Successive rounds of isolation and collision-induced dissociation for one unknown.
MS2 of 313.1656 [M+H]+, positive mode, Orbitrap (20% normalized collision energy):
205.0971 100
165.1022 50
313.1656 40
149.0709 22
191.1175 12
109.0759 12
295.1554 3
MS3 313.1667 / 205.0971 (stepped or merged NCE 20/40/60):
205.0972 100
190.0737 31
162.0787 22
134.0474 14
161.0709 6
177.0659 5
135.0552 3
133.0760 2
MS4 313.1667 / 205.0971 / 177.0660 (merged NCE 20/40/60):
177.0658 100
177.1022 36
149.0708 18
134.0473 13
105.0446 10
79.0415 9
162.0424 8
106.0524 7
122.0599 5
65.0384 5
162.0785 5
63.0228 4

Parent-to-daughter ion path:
C17H21N4O2+, minus C6H8N2 gives C11H13N2O2+, minus C2H4 gives C9H9N2O2+
formula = C17H20N4O2
smiles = c1(OC)cnc2c(c1)CCCN2C(=O)C1CC1c1ccnn1C
